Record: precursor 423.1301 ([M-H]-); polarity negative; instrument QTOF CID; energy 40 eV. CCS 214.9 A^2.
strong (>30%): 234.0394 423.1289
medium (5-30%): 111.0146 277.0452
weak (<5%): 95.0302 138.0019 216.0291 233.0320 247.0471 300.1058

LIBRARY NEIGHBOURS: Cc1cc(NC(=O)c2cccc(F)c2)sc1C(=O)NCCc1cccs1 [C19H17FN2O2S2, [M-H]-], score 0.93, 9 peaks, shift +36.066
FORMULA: C22H21FN4O2S
FRAGMENTS: 277.0452 C13H10FN2O2S-, 234.0394 C12H9FNOS-, 138.0019 C6H4NOS-
SMILES: Cc1cc(NC(=O)c2cccc(F)c2)sc1C(=O)NCCc1cnc(C2CC2)nc1
